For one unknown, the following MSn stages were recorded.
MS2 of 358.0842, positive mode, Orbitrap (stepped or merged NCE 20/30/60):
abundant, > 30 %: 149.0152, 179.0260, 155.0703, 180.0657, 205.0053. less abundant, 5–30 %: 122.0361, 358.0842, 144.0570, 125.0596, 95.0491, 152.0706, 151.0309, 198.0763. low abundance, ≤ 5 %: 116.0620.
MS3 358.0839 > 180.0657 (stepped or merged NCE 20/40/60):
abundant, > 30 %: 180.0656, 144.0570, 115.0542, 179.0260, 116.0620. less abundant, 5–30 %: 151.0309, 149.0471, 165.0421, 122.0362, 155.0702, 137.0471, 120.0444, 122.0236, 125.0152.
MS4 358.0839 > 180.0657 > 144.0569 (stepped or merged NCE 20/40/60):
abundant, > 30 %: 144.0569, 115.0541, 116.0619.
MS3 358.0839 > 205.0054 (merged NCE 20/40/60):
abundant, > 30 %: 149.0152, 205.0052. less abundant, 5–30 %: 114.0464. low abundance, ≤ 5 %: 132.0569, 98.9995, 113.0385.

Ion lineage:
C19H17ClNO4+ -(C10H7ClO)-> C9H10NO3+
C19H17ClNO4+ -(C8H11NO2)-> C11H6ClO2+
Question: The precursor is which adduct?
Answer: [M+H]+
Question: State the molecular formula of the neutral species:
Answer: C19H16ClNO4
Question: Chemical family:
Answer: Benzenoids > Benzene and substituted derivatives > Anilides
Question: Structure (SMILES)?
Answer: c1cc(-c2ccc(C(=O)Nc3cc(OC)cc(OC)c3)o2)ccc1Cl
